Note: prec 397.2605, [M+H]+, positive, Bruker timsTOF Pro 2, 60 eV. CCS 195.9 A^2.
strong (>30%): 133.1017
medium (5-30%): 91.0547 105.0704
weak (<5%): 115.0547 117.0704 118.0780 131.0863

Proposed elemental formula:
C23H32N4O2
Suggested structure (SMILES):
Cc1cc(C)c(CNCC2CCn3ncc(C(=O)N4CCOCC4)c3C2)c(C)c1
